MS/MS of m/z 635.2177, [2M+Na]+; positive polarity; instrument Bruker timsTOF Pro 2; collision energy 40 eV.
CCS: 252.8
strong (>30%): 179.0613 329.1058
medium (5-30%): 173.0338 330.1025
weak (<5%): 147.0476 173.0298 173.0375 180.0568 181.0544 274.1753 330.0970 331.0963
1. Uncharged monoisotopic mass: 306.1150
2. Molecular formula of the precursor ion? C28H36N8NaO4S2+
3. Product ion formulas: 179.0613 C7H12N2NaS+
4. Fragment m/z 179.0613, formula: C7H12N2NaS+
5. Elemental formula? C14H18N4O2S
6. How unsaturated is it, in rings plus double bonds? 8
7. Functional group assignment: methoxy, urea, pyridine, thiazole
8. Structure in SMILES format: CCc1cnc(CCNC(=O)Nc2ccc(OC)nc2)s1
